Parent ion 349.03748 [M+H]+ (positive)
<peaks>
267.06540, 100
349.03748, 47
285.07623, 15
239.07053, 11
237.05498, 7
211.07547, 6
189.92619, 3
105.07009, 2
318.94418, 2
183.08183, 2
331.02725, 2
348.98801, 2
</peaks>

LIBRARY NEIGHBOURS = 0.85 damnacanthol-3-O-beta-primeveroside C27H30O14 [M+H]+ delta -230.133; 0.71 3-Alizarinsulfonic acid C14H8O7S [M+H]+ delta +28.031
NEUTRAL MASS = 348.0304
FORMULA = C16H12O7S
FRAGMENTS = 267.06540 C16H11O4+; 239.07053 C15H11O3+; 237.05498 C15H9O3+
SMILES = COc1ccc(-c2coc3cc(O)ccc3c2=O)cc1S(=O)(=O)O
INSTRUMENT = Orbitrap ID-X
COLLISION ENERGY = 20% (normalized)
